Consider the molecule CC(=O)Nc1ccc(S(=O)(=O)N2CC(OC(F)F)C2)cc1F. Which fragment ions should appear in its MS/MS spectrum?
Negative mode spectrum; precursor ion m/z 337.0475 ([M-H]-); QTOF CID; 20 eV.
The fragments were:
159.0561;32
185.0721;59
194.9997;75
223.0186;94
269.0412;36
317.0421;1000
337.0485;258
